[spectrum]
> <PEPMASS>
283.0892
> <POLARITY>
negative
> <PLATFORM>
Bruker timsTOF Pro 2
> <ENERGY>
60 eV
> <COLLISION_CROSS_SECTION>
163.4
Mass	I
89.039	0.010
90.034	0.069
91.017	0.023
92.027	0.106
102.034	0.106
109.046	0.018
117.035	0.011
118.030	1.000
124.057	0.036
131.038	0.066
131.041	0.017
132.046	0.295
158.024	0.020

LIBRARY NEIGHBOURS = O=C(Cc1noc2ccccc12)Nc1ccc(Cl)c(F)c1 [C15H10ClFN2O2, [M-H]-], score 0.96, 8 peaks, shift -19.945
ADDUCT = [M-H]-
NEUTRAL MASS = 284.0961
FORMULA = C16H13FN2O2
SMILES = Cc1ccc(NC(=O)Cc2noc3ccccc23)cc1F
NAME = 2-(1,2-benzoxazol-3-yl)-N-(3-fluoro-4-methylphenyl)acetamide
